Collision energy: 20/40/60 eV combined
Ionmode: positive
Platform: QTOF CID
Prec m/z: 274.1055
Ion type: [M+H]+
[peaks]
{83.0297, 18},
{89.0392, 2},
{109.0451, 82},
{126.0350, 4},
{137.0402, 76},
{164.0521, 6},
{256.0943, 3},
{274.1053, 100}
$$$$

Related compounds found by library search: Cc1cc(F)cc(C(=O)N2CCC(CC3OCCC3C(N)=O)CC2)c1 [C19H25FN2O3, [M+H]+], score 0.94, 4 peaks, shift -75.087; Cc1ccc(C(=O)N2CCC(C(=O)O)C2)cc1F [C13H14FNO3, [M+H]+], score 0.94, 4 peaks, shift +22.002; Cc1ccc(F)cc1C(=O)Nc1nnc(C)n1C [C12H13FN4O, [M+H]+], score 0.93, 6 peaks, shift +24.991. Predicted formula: C13H14F3NO2. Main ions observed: 256.0943 C13H13F3NO+, 164.0521 C6H8F2NO2+, 137.0402 C8H6FO+, 126.0350 C6H5FNO+, 109.0451 C7H6F+, 83.0297 C5H4F+. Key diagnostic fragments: 109.0451 = fluorobenzyl. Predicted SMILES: Cc1c(F)cccc1C(=O)N1CCC(O)(C(F)F)C1. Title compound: 3-(difluoromethyl)-1-(3-fluoro-2-methylbenzoyl)pyrrolidin-3-ol.
